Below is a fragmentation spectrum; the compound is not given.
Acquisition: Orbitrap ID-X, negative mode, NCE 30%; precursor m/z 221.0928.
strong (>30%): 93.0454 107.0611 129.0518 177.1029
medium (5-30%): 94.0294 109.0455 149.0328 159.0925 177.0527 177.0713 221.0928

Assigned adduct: [M-H]-. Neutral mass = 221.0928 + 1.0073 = 222.1001 Da.
Candidates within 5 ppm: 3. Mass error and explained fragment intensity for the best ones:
C9H16F2N2S -0.7 ppm, 53%
C11H14N2O3 -1.6 ppm, 77%
C6H15ClN6O +2.2 ppm, 0%
Alternative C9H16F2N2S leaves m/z 177.1029 unexplained; C11H14N2O3 annotates it as C10H13N2O-.
On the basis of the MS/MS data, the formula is C11H14N2O3 (-1.6 ppm; 6 rings and double bonds).
The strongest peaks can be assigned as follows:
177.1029 C10H13N2O-, loss of carbon dioxide (CO2)
159.0925 C10H11N2-, loss of CH2O3
107.0611 C6H7N2-, loss of C5H6O3
94.0294 C5H4NO-, loss of C6H9NO2
93.0454 C5H5N2-, loss of C6H8O3
For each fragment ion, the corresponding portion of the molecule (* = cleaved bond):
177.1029 *c1ccnc(N2CCCC2CO)c1
159.0925 *CC1CCCN1c1cc(*)ccn1
Hence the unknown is O=C(O)c1ccnc(N2CCCC2CO)c1, corresponding to C11H14N2O3.
